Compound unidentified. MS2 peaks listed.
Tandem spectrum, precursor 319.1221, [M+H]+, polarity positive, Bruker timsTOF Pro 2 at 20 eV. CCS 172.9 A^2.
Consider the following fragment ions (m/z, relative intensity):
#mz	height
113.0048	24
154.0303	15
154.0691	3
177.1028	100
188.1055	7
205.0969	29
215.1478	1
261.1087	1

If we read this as [M+H]+, the neutral should be 319.1221 - 1.0073 = 318.1148 Da.
Accurate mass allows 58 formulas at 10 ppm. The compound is C15H18N4O2S (-0.7 ppm, 9 rings plus double bonds).
MS2 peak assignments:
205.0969 C11H13N2O2+, loss of C4H6N2S
177.1028 C10H13N2O+, loss of C5H6N2OS
Substructures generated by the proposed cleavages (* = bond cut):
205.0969 *C(=O)N1CCN(c2ccccc2O)CC1
177.1028 *N1CCN(c2ccccc2O)CC1
Conclusion: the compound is CCc1nnsc1C(=O)N1CCN(c2ccccc2O)CC1, formula C15H18N4O2S.
